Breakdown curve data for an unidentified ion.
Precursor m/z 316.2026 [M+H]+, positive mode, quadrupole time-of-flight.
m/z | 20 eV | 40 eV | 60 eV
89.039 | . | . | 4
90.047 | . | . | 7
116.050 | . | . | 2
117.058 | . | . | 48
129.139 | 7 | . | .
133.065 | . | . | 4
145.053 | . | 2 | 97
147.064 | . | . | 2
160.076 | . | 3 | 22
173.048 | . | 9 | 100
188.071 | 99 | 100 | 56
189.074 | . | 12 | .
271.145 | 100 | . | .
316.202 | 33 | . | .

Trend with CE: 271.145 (C16H19N2O2+) dominant early, 173.048 (C10H7NO2+) dominant late.
{"fragments": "271.145 C16H19N2O2+; 188.071 C11H10NO2+; 173.048 C10H7NO2+; 160.076 C10H10NO+; 145.053 C9H7NO+; 117.058 C8H7N+", "formula": "C18H25N3O2", "smiles": "C1(C(CNC(=O)c2c(C)[nH]c3ccc(OC)cc23)N(C)C)CC1"}
